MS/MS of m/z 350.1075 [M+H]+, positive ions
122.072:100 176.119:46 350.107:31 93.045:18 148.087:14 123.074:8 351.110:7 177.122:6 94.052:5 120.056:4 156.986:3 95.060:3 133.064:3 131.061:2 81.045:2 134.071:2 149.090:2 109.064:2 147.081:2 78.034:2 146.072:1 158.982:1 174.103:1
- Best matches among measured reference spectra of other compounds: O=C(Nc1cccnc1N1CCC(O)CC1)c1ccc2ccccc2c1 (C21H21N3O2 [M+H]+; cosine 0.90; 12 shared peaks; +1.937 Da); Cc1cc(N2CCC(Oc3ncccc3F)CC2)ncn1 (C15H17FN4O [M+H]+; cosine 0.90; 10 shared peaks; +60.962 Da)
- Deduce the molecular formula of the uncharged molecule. C17H17ClFN3O2
- What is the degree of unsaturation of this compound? 10
- SMILES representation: O=C(Nc1cccnc1N1CCC(O)CC1)c1ccc(Cl)cc1F
- Instrument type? Bruker timsTOF Pro 2
- CE: 20/40/60 eV combined
- CCS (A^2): 183.0
